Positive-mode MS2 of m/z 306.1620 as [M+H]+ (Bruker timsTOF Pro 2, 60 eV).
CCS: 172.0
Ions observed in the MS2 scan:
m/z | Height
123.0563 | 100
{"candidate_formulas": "C13H21F2N3O3 (-1.2 ppm), C16H20FN3O2 (+2.5 ppm), C14H25FNO3P (-2.9 ppm), C13H24ClF4N (+4.5 ppm), C9H17F2N9O (+7.6 ppm); 20 CHNOPSFCl formulas within 10 ppm", "formula": "C16H20FN3O2", "smiles": "CCC(CNC(=O)c1cc(C)n(C)n1)Oc1ccccc1F"}
